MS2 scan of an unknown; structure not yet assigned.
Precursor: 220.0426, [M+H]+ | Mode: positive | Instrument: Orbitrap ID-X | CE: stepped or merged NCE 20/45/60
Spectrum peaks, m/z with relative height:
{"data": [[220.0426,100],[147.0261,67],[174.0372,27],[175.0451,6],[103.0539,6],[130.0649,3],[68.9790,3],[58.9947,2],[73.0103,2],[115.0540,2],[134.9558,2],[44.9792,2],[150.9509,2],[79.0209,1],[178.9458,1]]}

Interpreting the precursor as [M+H]+ gives M = 220.0426 - 1.0073, i.e. 219.0353 Da.
5 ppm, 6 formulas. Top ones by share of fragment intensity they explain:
C11H9NO2S -0.3 ppm, 96%
C5H8F3NO5 -0.6 ppm, 80%
C6H10ClN5S +3.6 ppm, 7%
C6H12F3NS2 -4.6 ppm, 5%
C11H9NO2S explains m/z 68.9790 as C3HS+, a fragment for which C5H8F3NO5 has no subformula.
Result: C11H9NO2S explains the most MS/MS signal at -0.3 ppm, RDBE 8.
MS2 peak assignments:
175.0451 C10H9NS+, loss of CHO2
174.0372 C10H8NS+, loss of formic acid (or H2O + CO) (CH2O2)
The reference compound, O=C(O)Cc1scnc1-c1ccccc1, has the formula C11H9NO2S.
